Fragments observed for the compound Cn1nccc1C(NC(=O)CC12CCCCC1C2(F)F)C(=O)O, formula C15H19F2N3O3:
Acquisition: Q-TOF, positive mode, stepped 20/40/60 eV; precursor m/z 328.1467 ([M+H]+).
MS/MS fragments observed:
strong (>30%): 95.060 138.067 221.052 284.158
medium (5-30%): 83.061 178.034 220.070 234.162 238.079 308.121 328.148
weak (<5%): 326.133
